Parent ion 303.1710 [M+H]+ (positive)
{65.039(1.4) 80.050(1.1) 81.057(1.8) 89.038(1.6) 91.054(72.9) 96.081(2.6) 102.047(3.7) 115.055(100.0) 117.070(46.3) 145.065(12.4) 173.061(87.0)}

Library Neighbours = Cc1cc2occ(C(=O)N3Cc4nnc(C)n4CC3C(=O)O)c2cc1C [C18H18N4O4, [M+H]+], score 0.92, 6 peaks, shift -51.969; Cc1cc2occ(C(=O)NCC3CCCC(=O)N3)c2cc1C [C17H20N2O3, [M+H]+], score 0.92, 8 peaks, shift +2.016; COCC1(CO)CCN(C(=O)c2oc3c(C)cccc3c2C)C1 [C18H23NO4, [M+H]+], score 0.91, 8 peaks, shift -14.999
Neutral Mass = 302.1630
Formula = C17H22N2O3
Smiles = Cc1cc2occ(C(=O)N3CCC(O)(CN)CC3)c2cc1C
Name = 4-(aminomethyl)-1-(5,6-dimethyl-1-benzofuran-3-carbonyl)piperidin-4-ol
Instrument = Bruker timsTOF Pro 2
Collision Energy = 60 eV
Ccs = 173.6
